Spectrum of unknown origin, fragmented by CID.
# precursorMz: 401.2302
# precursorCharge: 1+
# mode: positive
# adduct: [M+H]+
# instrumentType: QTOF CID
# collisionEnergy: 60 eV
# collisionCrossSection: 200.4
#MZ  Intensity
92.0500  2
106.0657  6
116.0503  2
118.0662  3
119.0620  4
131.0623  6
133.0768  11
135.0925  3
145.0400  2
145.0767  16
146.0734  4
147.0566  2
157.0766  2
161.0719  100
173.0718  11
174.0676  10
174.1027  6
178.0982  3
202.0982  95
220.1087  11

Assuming [M+H]+, subtracting the adduct gives 401.2302 - 1.0073 = 400.2229 Da for the neutral.
Accurate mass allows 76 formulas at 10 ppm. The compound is C20H28N6O3 (+1.6 ppm, 10 rings plus double bonds).
Key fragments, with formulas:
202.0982 C11H12N3O+, loss of C9H17N3O2
173.0718 C10H9N2O+, loss of C10H20N4O2
161.0719 C9H9N2O+, loss of C11H20N4O2
145.0767 C9H9N2+, loss of C11H20N4O3
133.0768 C8H9N2+, loss of C12H20N4O3
Explained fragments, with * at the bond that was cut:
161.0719 *CC1CCn2ncc(C(*)=O)c2C1
133.0768 *CC1CCn2ncc(*)c2C1
Formula C20H28N6O3 - structure CC(=O)NCC1CCn2ncc(C(=O)NC(c3nc(C4CC4)no3)C(C)C)c2C1.
